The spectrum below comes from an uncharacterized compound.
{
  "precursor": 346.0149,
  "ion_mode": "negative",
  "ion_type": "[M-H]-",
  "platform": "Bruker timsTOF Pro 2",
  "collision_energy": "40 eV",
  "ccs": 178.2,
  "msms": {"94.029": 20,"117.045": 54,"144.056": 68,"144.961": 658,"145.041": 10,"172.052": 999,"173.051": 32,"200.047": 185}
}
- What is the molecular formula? C16H11Cl2N3O2
- Output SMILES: Nc1nc(COC(=O)c2c(Cl)cccc2Cl)nc2ccccc12
